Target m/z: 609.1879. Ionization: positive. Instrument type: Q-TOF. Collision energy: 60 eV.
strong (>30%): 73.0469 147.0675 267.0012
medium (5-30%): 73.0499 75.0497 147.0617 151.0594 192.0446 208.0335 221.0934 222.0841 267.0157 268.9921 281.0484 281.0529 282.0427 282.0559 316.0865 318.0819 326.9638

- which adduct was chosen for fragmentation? [2M+Na]+
- Formula: C14H16FN3OS
- Which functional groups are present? urea; benzene ring; thiazole; aryl fluoride
- What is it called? 1-[(2-fluorophenyl)methyl]-3-methyl-3-[(2-methyl-1,3-thiazol-5-yl)methyl]urea
- Which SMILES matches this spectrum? Cc1ncc(CN(C)C(=O)NCc2ccccc2F)s1
